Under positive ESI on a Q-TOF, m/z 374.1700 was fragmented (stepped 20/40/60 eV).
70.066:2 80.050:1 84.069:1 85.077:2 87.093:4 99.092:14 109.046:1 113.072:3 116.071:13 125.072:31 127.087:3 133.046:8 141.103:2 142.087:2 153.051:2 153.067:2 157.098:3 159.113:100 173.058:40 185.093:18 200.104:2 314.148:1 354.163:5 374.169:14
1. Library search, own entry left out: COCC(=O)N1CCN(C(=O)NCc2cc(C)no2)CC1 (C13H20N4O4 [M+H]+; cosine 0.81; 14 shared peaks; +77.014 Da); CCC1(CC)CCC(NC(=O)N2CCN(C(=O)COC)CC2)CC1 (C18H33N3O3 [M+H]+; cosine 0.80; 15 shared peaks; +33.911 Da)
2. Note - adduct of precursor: [M+H]+
3. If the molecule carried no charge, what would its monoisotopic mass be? 373.1613
4. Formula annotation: C17H22F3N3O3
5. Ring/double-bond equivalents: 7
6. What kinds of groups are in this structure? amide, methoxy, urea, benzene ring, piperazine, trifluoromethyl
7. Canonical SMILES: C1CN(C(=O)NCc2ccc(C(F)(F)F)cc2C)CCN1C(=O)COC
8. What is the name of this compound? 4-(2-methoxyacetyl)-N-{[2-methyl-4-(trifluoromethyl)phenyl]methyl}piperazine-1-carboxamide
